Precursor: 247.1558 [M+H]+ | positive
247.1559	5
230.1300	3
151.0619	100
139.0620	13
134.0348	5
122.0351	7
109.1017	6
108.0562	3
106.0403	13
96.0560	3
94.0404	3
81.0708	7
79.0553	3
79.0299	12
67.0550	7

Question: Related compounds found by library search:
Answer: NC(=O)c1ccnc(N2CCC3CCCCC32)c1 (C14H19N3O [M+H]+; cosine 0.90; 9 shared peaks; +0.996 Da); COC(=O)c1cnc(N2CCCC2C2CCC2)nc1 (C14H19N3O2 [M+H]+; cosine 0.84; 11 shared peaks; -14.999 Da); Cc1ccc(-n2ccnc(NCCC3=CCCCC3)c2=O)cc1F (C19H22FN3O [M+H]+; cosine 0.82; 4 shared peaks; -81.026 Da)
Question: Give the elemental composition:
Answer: C13H18N4O
Question: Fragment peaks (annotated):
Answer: 151.0619 C6H7N4O+, 139.0620 C5H7N4O+, 122.0351 C5H4N3O+, 106.0403 C5H4N3+, 79.0299 C4H3N2+
Question: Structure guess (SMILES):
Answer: NC(=O)c1ccc(N2CCC3CCCCC32)nn1
Question: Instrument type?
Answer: Bruker timsTOF Pro 2
Question: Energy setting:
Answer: 40 eV
Question: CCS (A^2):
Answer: 158.4
